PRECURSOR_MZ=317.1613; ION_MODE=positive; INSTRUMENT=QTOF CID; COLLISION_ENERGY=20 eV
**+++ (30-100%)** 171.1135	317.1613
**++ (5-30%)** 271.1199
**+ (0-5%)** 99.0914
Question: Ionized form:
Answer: [M+H]+
Question: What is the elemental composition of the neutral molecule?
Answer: C16H20N4O3
Question: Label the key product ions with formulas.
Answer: 271.1199 C14H15N4O2+, 171.1135 C8H15N2O2+
Question: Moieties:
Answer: tertiary amine, carbamate, benzene ring, piperazine, pyrimidine
Question: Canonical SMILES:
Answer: CCOC(=O)N1CCN(Cc2nc3ccccc3c(=O)[nH]2)CC1
